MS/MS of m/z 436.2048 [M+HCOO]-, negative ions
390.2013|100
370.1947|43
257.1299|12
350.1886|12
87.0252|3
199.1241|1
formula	C21H27F2N3O2
smiles	O=C(Cn1c(C2CCCCC2)nc2ccccc21)N1CCOCC1CC(F)F
instrument	Bruker timsTOF Pro 2
collision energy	20 eV
ccs	200.5
